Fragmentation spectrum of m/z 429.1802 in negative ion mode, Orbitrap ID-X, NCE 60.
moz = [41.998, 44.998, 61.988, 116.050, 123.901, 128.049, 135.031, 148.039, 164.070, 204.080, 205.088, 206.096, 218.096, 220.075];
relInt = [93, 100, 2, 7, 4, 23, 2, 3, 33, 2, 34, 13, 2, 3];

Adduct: [M+HCOO]-
Formula: C25H24N2O2
Smiles: CCOc1ccc(C(=O)NCC(c2ccccc2)c2c[nH]c3ccccc23)cc1
